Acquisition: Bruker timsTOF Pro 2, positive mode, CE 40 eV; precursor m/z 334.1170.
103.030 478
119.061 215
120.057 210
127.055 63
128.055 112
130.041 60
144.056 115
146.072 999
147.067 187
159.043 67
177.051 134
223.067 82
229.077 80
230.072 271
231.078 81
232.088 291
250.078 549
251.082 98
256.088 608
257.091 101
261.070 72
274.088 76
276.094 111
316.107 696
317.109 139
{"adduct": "[M+H]+", "candidate_formulas": "C17H14F3N3O (+2.5 ppm), C19H15N3O3 (-4.9 ppm), C12H21ClN5O2P (-7.3 ppm); 67 CHNOPSFCl formulas within 10 ppm", "formula": "C17H14F3N3O", "fragments": "316.107 C17H13F3N3+, 177.051 C11H7F2+, 147.067 C9H9NO+", "groups": "nitrile, benzene ring, pyridine, morpholine, trifluoromethyl", "smiles": "N#Cc1cccc(N2CCOC(c3ccccc3C(F)(F)F)C2)n1"}
